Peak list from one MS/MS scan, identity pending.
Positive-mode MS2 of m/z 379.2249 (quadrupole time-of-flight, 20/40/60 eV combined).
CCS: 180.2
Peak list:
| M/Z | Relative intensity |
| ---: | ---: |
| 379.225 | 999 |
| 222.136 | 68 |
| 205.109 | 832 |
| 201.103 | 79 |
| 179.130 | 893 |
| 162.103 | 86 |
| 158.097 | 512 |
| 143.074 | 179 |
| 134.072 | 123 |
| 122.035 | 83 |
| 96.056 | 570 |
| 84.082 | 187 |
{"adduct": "[M+H]+", "formula": "C21H26N6O", "smiles": "Cc1cccc2[nH]cc(CCNC(=O)N3CCC(Nc4cccnn4)CC3)c12", "name": "N-[2-(4-methyl-1H-indol-3-yl)ethyl]-4-[(pyridazin-3-yl)amino]piperidine-1-carboxamide"}
